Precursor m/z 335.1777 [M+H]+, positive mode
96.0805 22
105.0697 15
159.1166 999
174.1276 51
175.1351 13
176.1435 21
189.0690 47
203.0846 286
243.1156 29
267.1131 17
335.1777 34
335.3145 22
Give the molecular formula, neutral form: C18H26N2O2S
Determine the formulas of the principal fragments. 203.0846 C8H15N2O2S+; 174.1276 C12H16N+; 159.1166 C12H15+
What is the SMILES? Cc1ccccc1C1CC(C)N(S(=O)(=O)CC(C)(C)CC#N)C1
Instrument: Orbitrap ID-X
Which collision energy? 20% (normalized)
